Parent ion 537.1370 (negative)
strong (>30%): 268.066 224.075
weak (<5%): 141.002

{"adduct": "[2M-H]-", "formula": "C12H15NO4S", "fragments": "268.066 C12H14NO4S-, 224.075 C11H14NO2S-", "smiles": "c1ccccc1S(=O)(=O)N1CCCC(C(=O)O)C1", "instrument": "Bruker timsTOF Pro 2", "collision_energy": "40 eV", "ccs": "215.7"}
